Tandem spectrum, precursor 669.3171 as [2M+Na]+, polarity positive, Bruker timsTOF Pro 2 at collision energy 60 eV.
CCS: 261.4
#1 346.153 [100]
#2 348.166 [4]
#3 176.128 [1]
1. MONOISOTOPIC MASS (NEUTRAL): 323.1634
2. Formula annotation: C19H21N3O2
3. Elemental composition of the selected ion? C38H42N6NaO4+
4. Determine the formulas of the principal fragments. 346.153 C19H21N3NaO2+
